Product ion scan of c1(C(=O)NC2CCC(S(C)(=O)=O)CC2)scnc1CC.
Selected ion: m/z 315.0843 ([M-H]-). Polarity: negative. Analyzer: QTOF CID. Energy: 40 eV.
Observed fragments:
>30% at m/z 85.0102 [C4H5S-].
5-30% at m/z 112.0195,112.0228 [C5H6NS-],157.0330 [C7H9O2S-],213.0885.
Collision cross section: 191.0
